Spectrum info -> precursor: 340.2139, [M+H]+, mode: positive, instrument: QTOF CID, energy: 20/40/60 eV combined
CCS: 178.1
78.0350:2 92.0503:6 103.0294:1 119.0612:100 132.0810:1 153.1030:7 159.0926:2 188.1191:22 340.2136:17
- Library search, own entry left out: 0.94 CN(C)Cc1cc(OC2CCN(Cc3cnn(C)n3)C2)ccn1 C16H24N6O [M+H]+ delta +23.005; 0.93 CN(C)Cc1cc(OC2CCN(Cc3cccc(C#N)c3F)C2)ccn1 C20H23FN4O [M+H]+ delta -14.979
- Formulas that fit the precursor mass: C19H25N5O (+2.1 ppm), C19H33NS2 (+3.5 ppm), C15H33NO5S (-3.9 ppm), C15H31ClFN3O2 (-6.7 ppm); 21 CHNOPSFCl formulas within 10 ppm
- what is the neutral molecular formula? C19H25N5O
- Elemental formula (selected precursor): C19H26N5O+
- Assign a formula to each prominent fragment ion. 188.1191 C11H14N3+, 153.1030 C8H13N2O+, 119.0612 C7H7N2+, 92.0503 C6H6N+
- How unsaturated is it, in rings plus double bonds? 10
- Structure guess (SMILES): CN(C)Cc1cc(OC2CCN(Cc3cc(C#N)n(C)c3)C2)ccn1
